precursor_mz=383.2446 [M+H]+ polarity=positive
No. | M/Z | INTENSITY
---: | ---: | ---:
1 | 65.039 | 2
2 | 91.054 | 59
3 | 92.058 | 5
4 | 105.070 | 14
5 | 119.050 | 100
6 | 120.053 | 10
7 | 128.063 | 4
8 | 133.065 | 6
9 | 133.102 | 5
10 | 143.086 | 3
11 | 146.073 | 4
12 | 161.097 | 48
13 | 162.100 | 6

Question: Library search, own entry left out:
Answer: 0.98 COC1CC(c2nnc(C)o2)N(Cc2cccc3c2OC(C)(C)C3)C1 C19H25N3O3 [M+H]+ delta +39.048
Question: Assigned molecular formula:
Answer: C22H30N4O2
Question: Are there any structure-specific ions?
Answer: 91.054 = benzyl/tropylium
Question: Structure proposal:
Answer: Cc1c(C2C(CNCc3cccc4c3OC(C)(C)C4)CC(=O)N2C)cnn1C
Question: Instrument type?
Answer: Bruker timsTOF Pro 2
Question: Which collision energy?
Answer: 60 eV
Question: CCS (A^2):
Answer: 195.0
